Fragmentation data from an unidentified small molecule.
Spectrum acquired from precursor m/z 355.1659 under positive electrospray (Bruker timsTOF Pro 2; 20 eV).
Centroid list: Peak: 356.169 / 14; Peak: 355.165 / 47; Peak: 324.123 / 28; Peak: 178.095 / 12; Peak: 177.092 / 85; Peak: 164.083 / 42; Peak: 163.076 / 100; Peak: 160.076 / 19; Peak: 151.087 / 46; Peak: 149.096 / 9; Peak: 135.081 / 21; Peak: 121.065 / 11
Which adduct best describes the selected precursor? [M+H]+
Which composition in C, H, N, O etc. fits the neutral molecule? C20H22N2O4
Deduced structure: O(C)c1ccc(OCC(=O)Nc2cccc(C(=O)NC)c2)c(CC=C)c1
